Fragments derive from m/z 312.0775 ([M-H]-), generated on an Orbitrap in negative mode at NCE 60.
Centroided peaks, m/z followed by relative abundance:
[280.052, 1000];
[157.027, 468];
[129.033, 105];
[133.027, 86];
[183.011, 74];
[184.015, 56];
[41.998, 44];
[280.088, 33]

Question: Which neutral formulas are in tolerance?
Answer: C11H12F5N3O2 (-0.6 ppm), C8H16FN5O5S (-2.7 ppm), C8H13F2N5O6 (+4.4 ppm), C16H12FN3O3 (-4.8 ppm), C10H20ClN3O4S (-4.9 ppm); 27 CHNOPSFCl formulas within 5 ppm
Question: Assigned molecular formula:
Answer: C16H12FN3O3
Question: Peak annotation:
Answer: 280.052 C15H7FN3O2-, 157.027 C8H3N3O-, 129.033 C7H3N3-
Question: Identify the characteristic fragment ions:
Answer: 41.998 = cyanate
Question: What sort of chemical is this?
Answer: Benzophenones
Question: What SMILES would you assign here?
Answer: COC(=O)Nc1nc2ccc(C(=O)c3ccc(F)cc3)cc2[nH]1
Question: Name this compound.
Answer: Flubendazole
